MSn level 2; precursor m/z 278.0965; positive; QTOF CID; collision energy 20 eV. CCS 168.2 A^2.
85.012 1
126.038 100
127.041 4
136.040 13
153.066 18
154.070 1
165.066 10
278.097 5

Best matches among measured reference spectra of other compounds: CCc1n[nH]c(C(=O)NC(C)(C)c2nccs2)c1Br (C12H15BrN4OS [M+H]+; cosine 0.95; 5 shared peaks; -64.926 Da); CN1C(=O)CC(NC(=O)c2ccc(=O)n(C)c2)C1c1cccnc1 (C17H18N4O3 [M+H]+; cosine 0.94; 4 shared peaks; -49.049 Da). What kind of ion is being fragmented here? [M+H]+. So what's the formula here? C13H15N3O2S. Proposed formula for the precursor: C13H16N3O2S+. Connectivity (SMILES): c1(C(=O)NCc2sc(C)nc2C)cncc(C)c1O.
